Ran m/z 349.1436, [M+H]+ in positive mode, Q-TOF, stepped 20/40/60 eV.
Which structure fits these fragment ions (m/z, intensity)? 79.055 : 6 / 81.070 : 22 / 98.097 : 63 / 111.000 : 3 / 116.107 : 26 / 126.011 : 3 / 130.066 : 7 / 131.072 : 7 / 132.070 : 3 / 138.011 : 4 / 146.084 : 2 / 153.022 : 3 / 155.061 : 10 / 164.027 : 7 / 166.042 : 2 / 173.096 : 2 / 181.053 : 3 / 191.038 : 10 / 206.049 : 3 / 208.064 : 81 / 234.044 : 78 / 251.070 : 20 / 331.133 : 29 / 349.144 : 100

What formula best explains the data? C17H21ClN4O2
Structure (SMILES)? Cc1cn(-c2ccc(Cl)cc2)nc1NC(=O)NC1CCCCC1O
